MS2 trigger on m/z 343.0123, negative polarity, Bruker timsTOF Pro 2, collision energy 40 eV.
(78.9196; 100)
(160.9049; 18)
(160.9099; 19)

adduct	[M-H]-
formula	C13H17BrN2O2S
groups	urea, morpholine, thiophene, aryl bromide
smiles	O=C(NCc1ccc(Br)s1)N1CCOCC1C1CC1
